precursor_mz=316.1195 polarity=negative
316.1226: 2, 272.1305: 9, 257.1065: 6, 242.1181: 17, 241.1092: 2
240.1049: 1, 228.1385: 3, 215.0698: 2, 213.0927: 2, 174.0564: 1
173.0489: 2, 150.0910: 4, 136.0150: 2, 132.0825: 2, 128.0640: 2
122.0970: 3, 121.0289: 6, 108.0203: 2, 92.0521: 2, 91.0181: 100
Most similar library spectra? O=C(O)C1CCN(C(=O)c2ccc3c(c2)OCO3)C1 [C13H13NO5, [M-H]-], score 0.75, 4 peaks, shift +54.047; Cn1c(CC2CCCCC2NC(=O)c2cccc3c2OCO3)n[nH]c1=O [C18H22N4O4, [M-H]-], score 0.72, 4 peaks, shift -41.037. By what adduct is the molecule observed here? [M-H]-. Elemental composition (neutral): C17H19NO5. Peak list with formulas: 272.1305 C16H18NO3-; 242.1181 C15H16NO2-; 91.0181 C6H3O-. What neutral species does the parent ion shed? CO2 (carbon dioxide) to 272.1305. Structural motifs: carboxylic acid, amide, benzene ring, piperidine. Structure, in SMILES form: O=C(O)C1CCN(C(=O)c2cccc3c2OCO3)C2CCCC12. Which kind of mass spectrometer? Bruker timsTOF Pro 2. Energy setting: 40 eV. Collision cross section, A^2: 181.0.
